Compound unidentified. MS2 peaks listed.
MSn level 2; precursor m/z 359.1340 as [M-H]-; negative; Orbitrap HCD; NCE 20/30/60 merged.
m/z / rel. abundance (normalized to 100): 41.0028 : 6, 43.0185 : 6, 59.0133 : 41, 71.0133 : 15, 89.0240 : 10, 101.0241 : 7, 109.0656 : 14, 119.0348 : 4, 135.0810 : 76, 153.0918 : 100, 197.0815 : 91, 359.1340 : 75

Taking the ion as [M-H]-, the neutral mass is 359.1340 + 1.0073 = 360.1413 Da.
Even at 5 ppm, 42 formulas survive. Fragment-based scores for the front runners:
C10H17FN10O4 -1.5 ppm, 89%
C17H25FO5S +1.7 ppm, 89%
C16H24O9 -2.1 ppm, 89%
C12H20F4N4O4 -2.2 ppm, 89%
C17H28O4S2 -4.5 ppm, 89%
Rather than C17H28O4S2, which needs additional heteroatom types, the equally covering C16H24O9 is selected (-2.1 ppm, RDBE 5).
Main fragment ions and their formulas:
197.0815 C10H13O4-, loss of an anhydrohexose (C6H10O5)
153.0918 C9H13O2-, loss of C7H10O7
135.0810 C9H11O-, loss of C7H12O8
109.0656 C7H9O-, loss of C9H14O8
101.0241 C4H5O3-, loss of C12H18O6
89.0240 C3H5O3-, loss of C13H18O6
71.0133 C3H3O2-, loss of C13H20O7
59.0133 C2H3O2-, loss of C14H20O7; acetate or sugar cross-ring ion
43.0185 C2H3O-, loss of C14H20O8
Fragments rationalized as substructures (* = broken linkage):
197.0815 *OC1OC=C(C(=O)O)C2CCC(C)C12
135.0810 *C1=COC(*)C2C(C)CCC12
101.0241 *C(O)C(O)C(*)CO
71.0133 *C=C(*)C(=O)O
The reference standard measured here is 8-Epideoxyloganic acid, C16H24O9, CC1CCC2C(C(=O)O)=COC(OC3OC(CO)C(O)C(O)C3O)C12.
From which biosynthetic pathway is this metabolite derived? Terpenoids > Monoterpenoids
